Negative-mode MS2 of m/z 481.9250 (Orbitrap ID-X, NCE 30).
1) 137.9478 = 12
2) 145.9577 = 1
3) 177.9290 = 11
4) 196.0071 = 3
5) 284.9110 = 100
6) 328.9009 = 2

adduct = [M-H]-
formula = C18H11Cl2N3O3S3
smiles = CS(=O)(=O)c1ccc(NC(=O)c2cc(C#N)c(Sc3c(Cl)cncc3Cl)s2)cc1
